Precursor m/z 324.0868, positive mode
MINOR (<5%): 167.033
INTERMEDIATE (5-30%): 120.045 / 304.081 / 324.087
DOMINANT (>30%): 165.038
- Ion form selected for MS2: [M+H]+
- MONOISOTOPIC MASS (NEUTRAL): 323.0792
- What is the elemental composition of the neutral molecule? C16H15F2NO2S
- Which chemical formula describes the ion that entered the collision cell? C16H16F2NO2S+
- Assign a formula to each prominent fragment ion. 304.081 C16H15FNO2S+; 120.045 C7H6NO+
- What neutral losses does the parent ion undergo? FH (hydrogen fluoride) to 304.081
- Annotated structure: O=C(Nc1ccccc1OC(F)F)c1cc2c(s1)CCCC2
- MS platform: Bruker timsTOF Pro 2
- CE: 20 eV
- CCS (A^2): 170.5
